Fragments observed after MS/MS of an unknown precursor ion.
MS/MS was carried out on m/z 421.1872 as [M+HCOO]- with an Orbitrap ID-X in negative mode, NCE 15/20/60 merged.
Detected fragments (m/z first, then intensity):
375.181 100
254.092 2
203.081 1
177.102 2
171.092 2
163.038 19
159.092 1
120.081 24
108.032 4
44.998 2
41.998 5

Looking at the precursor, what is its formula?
C23H25N4O4-
Deduce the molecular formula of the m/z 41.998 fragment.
CNO-
Neutral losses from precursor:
CH2O2 (formic acid from the adduct) to 375.181
So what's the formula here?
C22H24N4O2
Sum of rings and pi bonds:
13
Structural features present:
amide, benzene ring, pyrazole
Structural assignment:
Cc1cccc(C)c1NC(=O)CNC(=O)c1cnn(Cc2ccccc2)c1C
